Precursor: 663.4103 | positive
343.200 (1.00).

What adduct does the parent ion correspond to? [2M+Na]+. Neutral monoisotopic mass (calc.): 320.2100. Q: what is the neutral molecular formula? C18H28N2O3. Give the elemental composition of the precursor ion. C36H56N4NaO6+. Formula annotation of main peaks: 343.200 C18H28N2NaO3+. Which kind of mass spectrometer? Bruker timsTOF Pro 2. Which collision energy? 20/40/60 eV combined. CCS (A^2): 252.0.
